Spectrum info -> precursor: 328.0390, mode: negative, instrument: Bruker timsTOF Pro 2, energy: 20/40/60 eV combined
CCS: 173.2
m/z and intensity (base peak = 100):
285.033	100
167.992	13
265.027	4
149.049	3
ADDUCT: [M-H]-
NEUTRAL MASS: 329.0457
FORMULA: C10H11F4N3O3S
SMILES: NC(=O)NCCNc1ccc(F)cc1S(=O)(=O)C(F)(F)F
